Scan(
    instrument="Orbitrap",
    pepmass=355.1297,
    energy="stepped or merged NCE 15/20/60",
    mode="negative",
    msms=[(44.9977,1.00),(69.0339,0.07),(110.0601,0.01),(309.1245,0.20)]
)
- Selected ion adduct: [M+HCOO]-
- Molecular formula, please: C18H18N2O3
- Neutral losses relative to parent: CH2O2 (formic acid from the adduct) to 309.1245
- rdbe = 11
- Proposed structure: Cc1noc(C)c1CC(=O)NCc1ccc(-c2ccoc2)cc1
